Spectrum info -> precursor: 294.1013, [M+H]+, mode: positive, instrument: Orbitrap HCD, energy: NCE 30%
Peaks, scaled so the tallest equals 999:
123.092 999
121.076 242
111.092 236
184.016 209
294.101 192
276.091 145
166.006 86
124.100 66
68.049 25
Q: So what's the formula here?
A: C14H16ClN3O2
Q: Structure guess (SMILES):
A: CCc1nn(C)cc1CNc1ccc(Cl)c(C(=O)O)c1
